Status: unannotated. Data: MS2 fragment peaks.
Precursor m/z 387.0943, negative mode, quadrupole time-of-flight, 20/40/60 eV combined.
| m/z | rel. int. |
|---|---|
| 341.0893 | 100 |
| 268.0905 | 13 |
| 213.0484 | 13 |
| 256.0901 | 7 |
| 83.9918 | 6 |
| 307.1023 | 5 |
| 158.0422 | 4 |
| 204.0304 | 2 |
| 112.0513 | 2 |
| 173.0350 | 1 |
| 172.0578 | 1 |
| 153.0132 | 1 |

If [M+HCOO]- is correct, the neutral compound is 387.0943 - 44.9982 = 342.0961 Da.
88 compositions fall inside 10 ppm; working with C14H16F2N4O2S (-0.3 ppm; RDBE 8).
Working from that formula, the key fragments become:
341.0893 C14H15F2N4O2S-, loss of formic acid from the adduct (CH2O2)
256.0901 C11H12F2N3O2-, loss of C4H5NO2S
213.0484 C9H7F2N2O2-, loss of C6H10N2O2S
158.0422 C7H6F2NO-, loss of C8H11N3O3S
83.9918 C3H2NS-, loss of C12H15F2N3O4
It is 1-{[2-(2,2-difluoroethoxy)pyridin-4-yl]methyl}-3-[1-(1,3-thiazol-2-yl)ethyl]urea, C14H16F2N4O2S; SMILES string CC(NC(=O)NCc1ccnc(OCC(F)F)c1)c1nccs1.
